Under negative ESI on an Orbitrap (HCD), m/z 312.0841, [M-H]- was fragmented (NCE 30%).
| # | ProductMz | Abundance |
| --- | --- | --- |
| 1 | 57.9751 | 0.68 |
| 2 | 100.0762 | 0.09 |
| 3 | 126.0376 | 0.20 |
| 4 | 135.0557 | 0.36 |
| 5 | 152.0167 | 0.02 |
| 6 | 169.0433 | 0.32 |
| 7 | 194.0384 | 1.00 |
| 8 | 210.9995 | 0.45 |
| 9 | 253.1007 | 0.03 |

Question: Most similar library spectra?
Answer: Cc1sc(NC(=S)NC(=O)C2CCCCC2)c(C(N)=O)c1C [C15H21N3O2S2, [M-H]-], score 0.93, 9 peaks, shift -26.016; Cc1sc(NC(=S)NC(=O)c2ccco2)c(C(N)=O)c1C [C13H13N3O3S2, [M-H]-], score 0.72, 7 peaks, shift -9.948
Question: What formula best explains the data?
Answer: C13H19N3O2S2
Question: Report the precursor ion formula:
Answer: C13H18N3O2S2-
Question: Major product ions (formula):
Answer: 210.9995 C8H7N2OS2-, 169.0433 C7H9N2OS-, 126.0376 C6H8NS-, 100.0762 C5H10NO-, 57.9751 CNS-
Question: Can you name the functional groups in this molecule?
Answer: amide, thiophene
Question: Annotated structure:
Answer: Cc1sc(NC(=S)NC(=O)CC(C)C)c(C(N)=O)c1C
